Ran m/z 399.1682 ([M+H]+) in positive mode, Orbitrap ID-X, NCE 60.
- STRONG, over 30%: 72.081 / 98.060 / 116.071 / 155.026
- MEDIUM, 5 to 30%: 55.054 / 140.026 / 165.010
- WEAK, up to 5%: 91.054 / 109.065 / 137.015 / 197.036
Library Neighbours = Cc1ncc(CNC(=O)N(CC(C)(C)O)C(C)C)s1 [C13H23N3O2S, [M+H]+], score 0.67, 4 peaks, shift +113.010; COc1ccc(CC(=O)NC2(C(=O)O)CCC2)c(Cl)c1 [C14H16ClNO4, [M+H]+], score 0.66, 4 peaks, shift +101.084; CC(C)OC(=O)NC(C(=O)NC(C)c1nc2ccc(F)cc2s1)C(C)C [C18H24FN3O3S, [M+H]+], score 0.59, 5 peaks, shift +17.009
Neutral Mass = 398.1608
Formula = C19H27ClN2O5
Diagnostic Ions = 72.081 = valine immonium
Class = Peptidomimetics / Hybrid peptides
Name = (S,S)-Valifenalate
Smiles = COC(=O)CC(NC(=O)C(NC(=O)OC(C)C)C(C)C)c1ccc(Cl)cc1
